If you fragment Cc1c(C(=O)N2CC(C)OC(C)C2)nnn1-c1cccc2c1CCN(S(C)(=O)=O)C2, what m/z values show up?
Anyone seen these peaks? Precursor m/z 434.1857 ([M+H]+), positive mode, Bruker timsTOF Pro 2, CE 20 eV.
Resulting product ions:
mz <- c(142.0868, 291.0807, 293.0965, 305.1324, 323.1436, 376.1450, 406.1803, 434.1869)
intensity <- c(105, 345, 229, 145, 114, 93, 180, 1000)
